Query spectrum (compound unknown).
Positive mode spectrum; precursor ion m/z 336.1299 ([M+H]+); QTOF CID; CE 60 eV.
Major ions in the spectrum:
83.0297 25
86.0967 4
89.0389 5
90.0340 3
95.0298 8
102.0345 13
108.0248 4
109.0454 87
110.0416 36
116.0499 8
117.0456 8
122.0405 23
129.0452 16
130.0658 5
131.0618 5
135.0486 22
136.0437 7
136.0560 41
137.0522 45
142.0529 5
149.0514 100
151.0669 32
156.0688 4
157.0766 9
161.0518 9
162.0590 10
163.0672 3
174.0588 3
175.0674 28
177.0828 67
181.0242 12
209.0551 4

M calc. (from [M+H]+): 336.1299 - 1.0073 = 335.1226 Da
formula_candidates=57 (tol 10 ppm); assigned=C15H18FN5OS; error=+3.0 ppm; rdbe=9
MS2 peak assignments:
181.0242 C8H6FN2S+, loss of C7H13N3O
177.0828 C10H10FN2+, loss of C5H9N3OS
175.0674 C10H8FN2+, loss of C5H11N3OS
162.0590 C9H7FN2+, loss of C6H12N3OS
151.0669 C8H8FN2+, loss of C7H11N3OS
149.0514 C8H6FN2+, loss of C7H13N3OS
137.0522 C7H6FN2+, loss of C8H13N3OS
129.0452 C8H5N2+, loss of C7H14FN3OS
109.0454 C7H6F+, loss of C8H13N5OS; fluorobenzyl
Best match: n1cn(CCOC)c(SCc2nc3c(F)cccc3n2CC)n1 [C15H18FN5OS]
